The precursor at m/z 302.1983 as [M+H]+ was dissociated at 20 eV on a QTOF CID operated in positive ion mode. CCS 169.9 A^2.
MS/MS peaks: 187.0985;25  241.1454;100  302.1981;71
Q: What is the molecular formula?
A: C16H23N5O
Q: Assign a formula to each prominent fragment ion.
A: 241.1454 C14H17N4+, 187.0985 C10H11N4+
Q: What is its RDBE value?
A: 8
Q: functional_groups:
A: alcohol, secondary amine, pyridine, piperidine, pyrazole
Q: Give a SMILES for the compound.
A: Cc1cnn(-c2cccc(N3CCC(NCCO)CC3)n2)c1
